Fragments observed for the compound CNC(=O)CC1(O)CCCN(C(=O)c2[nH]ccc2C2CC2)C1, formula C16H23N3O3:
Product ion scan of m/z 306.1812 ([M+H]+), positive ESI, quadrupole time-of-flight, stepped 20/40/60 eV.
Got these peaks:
msms = [(77.0390,3,"C6H5+"),(79.0546,3,"C6H7+"),(80.0498,2,"C5H6N+"),(82.0653,4,"C5H8N+"),(96.0812,51,"C6H10N+"),(106.0656,7,"C7H8N+"),(124.0763,5,"C7H10NO+"),(126.0918,4,"C7H12NO+"),(138.0920,3,"C8H12NO+"),(142.0867,2,"C7H12NO2+"),(155.1185,35,"C8H15N2O+"),(173.1293,100,"C8H17N2O2+"),(306.1814,3,"C16H24N3O3+")]
